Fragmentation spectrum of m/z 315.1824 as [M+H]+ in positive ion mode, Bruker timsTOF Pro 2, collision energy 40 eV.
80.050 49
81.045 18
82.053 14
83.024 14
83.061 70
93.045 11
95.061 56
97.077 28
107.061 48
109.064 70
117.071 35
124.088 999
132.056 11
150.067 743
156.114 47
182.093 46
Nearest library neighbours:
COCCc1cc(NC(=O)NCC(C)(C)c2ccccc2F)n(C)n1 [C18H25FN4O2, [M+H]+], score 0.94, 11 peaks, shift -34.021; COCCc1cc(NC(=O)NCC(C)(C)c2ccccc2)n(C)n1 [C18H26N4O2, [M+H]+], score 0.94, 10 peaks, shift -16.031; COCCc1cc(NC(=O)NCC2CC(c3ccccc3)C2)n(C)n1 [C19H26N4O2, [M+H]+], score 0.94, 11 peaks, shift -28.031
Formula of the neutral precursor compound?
C17H22N4O2
Label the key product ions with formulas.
150.067 C7H8N3O+; 124.088 C6H10N3+; 95.061 C5H7N2+; 83.061 C4H7N2+; 80.050 C5H6N+
Structure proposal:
COCCc1cc(NC(=O)NC2Cc3ccccc3C2)n(C)n1
